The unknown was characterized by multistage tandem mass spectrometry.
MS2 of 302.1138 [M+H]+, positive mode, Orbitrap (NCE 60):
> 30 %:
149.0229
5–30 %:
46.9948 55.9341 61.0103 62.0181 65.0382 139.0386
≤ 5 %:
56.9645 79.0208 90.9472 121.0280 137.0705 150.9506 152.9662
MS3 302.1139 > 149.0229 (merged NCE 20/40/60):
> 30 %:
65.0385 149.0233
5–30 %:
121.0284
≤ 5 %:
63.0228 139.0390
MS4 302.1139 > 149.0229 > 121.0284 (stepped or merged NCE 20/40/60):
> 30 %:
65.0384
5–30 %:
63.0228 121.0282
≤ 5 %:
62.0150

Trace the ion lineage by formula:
C15H16N3O4+ -(C7H11N3O)-> C8H5O3+ -(CO)-> C7H5O2+
- Formula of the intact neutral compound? C15H15N3O4
- SMILES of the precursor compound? O=C(NCCCn1ncccc1=O)c1ccc2c(c1)OCO2
